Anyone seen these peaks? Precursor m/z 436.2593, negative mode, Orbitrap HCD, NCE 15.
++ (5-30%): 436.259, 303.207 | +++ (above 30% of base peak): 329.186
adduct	[M-H]-
neutral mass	437.2678
fragments	329.186 C19H25N2O3-, 303.207 C18H27N2O2-
formula	C26H35N3O3
rdbe	11
class	N-phenylureas
smiles	Cc1ccc(NC(=O)Nc2cc(C3CC3C(=O)O)ccc2N(CC(C)C)CC(C)C)cc1
name	IDO-IN-4
